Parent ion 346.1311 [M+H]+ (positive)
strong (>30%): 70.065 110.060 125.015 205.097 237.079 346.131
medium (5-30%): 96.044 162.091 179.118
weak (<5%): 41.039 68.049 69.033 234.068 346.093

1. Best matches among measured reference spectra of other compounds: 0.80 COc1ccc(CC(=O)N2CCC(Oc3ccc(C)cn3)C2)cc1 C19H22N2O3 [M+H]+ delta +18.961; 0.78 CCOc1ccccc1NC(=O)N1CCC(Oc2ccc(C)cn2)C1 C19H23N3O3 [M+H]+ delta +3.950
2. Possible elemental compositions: C18H20ClN3O2 (-1.7 ppm), C13H17F2N5O4 (-3.0 ppm), C12H25Cl2N3O4 (+4.7 ppm); 32 CHNOPSFCl formulas within 5 ppm
3. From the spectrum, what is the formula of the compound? C18H20ClN3O2
4. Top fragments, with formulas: 237.079 C12H14ClN2O+; 205.097 C11H13N2O2+; 125.015 C7H6Cl+; 110.060 C6H8NO+; 70.065 C4H8N+
5. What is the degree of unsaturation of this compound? 10
6. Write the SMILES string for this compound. Cc1ccc(OC2CCN(C(=O)NCc3ccc(Cl)cc3)C2)nc1
7. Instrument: Orbitrap ID-X
8. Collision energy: stepped or merged NCE 15/20/60
